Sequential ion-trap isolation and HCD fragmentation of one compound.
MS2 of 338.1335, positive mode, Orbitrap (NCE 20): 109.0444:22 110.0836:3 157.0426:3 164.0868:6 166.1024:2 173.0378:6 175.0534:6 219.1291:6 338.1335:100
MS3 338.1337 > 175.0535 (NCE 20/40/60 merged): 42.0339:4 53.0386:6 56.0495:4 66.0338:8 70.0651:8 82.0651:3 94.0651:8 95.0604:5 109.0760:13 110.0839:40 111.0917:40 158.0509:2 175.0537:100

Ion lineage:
C16H21FN3O2S+ -(C10H10FN)-> C6H11N2O2S+
adduct	[M+H]+
formula	C16H20FN3O2S
smiles	Cc1nn(C)c(C)c1S(=O)(=O)N(Cc1ccccc1F)C1CC1
